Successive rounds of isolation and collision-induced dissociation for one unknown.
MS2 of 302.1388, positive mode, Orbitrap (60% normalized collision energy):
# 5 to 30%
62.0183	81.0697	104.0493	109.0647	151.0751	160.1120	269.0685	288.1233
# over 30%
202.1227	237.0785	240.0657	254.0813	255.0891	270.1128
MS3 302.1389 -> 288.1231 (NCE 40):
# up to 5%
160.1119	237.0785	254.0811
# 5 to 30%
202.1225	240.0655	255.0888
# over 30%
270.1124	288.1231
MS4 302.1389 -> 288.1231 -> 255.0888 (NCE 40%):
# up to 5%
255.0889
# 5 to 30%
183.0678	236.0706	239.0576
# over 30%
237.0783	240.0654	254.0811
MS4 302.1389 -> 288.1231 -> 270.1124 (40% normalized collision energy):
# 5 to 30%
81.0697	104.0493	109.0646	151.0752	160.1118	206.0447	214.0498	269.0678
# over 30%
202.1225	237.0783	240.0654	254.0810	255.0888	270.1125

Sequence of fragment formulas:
C17H20NO4+ -(CH2)-> C16H18NO4+ -(CH5O)-> C15H13NO3+
C17H20NO4+ -(CH2)-> C16H18NO4+ -(H2O)-> C16H16NO3+
Anyone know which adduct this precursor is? [M+H]+. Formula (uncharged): C17H19NO4. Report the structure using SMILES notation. O(C)C(=O)c1c(O)cc(C(C)(C)C)n(-c2ccccc2)c1=O.
